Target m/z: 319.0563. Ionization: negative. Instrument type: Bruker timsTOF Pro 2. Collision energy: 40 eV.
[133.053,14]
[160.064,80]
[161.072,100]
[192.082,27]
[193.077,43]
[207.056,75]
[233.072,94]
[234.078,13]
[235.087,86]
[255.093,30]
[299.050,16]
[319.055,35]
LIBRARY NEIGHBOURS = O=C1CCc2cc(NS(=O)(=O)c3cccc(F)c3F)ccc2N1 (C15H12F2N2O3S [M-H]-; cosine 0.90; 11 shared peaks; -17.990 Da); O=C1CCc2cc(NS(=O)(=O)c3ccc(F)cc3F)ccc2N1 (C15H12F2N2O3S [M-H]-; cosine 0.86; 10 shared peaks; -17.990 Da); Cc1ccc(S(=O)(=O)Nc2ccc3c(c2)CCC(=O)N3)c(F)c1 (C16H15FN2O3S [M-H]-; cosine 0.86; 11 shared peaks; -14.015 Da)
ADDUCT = [M-H]-
CANDIDATE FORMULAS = C10H16F3O6P (-0.3 ppm), C15H13FN2O3S (+1.5 ppm), C8H13F4N4O3P (-8.0 ppm), C8H14ClN8O2P (-9.4 ppm), C11H9FN8OS (+9.9 ppm); 90 CHNOPSFCl formulas within 10 ppm
FORMULA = C15H13FN2O3S
PRECURSOR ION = C15H12FN2O3S-
FRAGMENTS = 299.050 C15H11N2O3S-; 161.072 C9H9N2O-; 160.064 C9H8N2O-; 133.053 C8H7NO-
GROUPS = lactam; aniline nitrogen; sulfonamide; benzene ring; aryl fluoride
SMILES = O=C1CCc2cc(NS(=O)(=O)c3ccccc3F)ccc2N1
